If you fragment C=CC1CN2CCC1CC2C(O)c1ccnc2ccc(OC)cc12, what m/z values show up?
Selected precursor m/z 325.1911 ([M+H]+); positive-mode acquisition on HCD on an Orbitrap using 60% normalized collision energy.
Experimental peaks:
67.0542 21 C5H7+
79.0542 92 C6H7+
81.0698 100 C6H9+
160.0762 50 C10H10NO+
172.0763 63 C11H10NO+
184.0764 33 C12H10NO+
186.0920 27 C12H12NO+
